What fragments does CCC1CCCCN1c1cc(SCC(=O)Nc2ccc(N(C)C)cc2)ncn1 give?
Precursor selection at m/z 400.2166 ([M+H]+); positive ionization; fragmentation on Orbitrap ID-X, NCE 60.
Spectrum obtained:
264.116	100
236.121	95
140.028	9
149.107	8
168.023	5
55.054	4
162.079	4
163.123	4
154.043	3
97.101	3
95.085	3
124.112	3
67.054	3
180.023	3
159.091	2
177.102	2
